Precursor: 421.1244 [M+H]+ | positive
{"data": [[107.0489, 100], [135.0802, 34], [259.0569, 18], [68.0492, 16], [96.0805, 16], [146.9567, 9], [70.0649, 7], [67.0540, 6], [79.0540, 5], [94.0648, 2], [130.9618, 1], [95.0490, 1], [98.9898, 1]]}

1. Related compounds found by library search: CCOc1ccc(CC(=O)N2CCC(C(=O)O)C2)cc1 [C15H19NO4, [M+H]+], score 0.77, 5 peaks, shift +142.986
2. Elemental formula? C20H24N2O4S2
3. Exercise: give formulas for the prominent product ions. 259.0569 C10H15N2O2S2+, 135.0802 C9H11O+, 107.0489 C7H7O+
4. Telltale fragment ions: 107.0489 = hydroxybenzyl; 70.0649 = pyrrolinium (proline/pyrrolidine immonium)
5. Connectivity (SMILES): CCOc1ccc(CC(=O)N2CC3CC2CC3NS(=O)(=O)c2cccs2)cc1
6. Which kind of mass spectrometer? Orbitrap ID-X
7. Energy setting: NCE 60
